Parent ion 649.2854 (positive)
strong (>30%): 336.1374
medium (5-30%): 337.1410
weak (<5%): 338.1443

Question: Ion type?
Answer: [2M+Na]+
Question: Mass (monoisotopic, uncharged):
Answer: 313.1478
Question: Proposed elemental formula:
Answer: C19H20FNO2
Question: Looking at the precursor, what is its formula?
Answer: C38H40F2N2NaO4+
Question: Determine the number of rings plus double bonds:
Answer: 10
Question: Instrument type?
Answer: Bruker timsTOF Pro 2
Question: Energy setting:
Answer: 20 eV
Question: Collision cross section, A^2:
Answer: 262.4
